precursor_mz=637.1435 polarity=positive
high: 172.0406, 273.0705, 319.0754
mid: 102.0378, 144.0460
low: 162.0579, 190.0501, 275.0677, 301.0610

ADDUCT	[2M+H]+
FORMULA	C15H14N2O4S
PRECURSOR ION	C30H29N4O8S2+
FRAGMENTS	172.0406 C10H6NO2+, 144.0460 C9H6NO+, 102.0378 C4H8NS+
SMILES	O=C(NC1(C(=O)O)CCSC1)c1cc2ccccc2c(=O)[nH]1
INSTRUMENT	Bruker timsTOF Pro 2
COLLISION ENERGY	stepped 20/40/60 eV
CCS	249.3
